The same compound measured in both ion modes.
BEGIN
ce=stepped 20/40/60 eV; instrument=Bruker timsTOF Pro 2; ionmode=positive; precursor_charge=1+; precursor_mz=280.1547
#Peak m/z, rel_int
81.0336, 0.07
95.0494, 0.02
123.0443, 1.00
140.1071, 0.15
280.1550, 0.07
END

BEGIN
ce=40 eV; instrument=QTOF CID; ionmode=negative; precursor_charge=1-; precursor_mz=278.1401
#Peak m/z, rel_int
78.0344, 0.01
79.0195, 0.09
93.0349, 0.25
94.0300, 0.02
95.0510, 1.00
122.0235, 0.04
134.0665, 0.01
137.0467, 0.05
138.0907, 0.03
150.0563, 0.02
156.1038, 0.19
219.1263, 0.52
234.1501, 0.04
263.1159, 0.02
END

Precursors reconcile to 279.1474 from 280.1547 as [M+H]+, 279.1474 from 278.1401 as [M-H]-.
Q: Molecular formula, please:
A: C15H21NO4
Q: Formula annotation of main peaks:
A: from the [M-H]- precursor, 219.1263 C13H17NO2-, 156.1038 C8H14NO2-, 95.0510 C6H7O-, 93.0349 C6H5O-, 79.0195 C5H3O-
Q: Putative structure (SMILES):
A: Cc1cc(C(=O)N2CCCCC2CCC(=O)O)c(C)o1
